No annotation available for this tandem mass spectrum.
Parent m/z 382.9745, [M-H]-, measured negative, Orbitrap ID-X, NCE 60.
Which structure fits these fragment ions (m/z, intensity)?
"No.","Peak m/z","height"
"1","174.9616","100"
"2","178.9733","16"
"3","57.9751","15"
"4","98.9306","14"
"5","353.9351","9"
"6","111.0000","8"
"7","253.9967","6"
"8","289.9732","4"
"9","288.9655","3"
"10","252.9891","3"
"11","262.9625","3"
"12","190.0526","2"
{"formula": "C15H13ClN2O2S3", "smiles": "Clc1ccccc1S(=O)(=O)Nc1ccc2nc(SCC)sc2c1", "name": "2-CHLORO-N-[2-(ETHYLSULFANYL)-1,3-BENZOTHIAZOL-6-YL]BENZENE-1-SULFONAMIDE"}
